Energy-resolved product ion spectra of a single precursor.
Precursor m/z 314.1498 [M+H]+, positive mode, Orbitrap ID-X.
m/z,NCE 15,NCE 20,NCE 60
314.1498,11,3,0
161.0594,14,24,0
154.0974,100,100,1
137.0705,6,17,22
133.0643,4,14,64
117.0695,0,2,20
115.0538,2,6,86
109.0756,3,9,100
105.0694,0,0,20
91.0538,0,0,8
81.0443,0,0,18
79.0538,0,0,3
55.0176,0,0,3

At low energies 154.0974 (C7H12N3O+) dominates the spectrum; 109.0756 (C6H9N2+) does so at high energies.
FRAGMENTS: 161.0594 C10H9O2+, 154.0974 C7H12N3O+, 137.0705 C7H9N2O+, 133.0643 C9H9O+, 117.0695 C9H9+, 115.0538 C9H7+, 109.0756 C6H9N2+, 105.0694 C8H9+
FORMULA: C17H19N3O3
SMILES: CCn1ccc(CC(=O)NC2CC(C(=O)O)c3ccccc32)n1
